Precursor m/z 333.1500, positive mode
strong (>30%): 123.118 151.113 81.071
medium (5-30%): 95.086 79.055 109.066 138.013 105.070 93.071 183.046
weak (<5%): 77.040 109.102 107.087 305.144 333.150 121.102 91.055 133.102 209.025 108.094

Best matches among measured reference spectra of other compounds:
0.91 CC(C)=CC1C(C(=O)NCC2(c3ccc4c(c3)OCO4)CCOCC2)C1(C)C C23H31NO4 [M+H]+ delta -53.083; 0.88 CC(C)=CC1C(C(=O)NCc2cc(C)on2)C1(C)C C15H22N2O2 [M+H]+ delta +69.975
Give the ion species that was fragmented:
[M+H]+
Formulas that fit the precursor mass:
C15H20N6OS (+2.4 ppm), C14H21F5O3 (+4.9 ppm), C14H24N2O5S (+6.4 ppm); 54 CHNOPSFCl formulas within 10 ppm
Proposed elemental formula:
C15H20N6OS
Which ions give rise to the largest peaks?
151.113 C10H15O+, 123.118 C9H15+, 81.071 C6H9+
Any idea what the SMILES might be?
CC(C)=CC1C(C(=O)NCc2nc(-c3nn[nH]n3)cs2)C1(C)C
Instrument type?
Bruker timsTOF Pro 2
CE:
stepped 20/40/60 eV
Collision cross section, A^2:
185.8
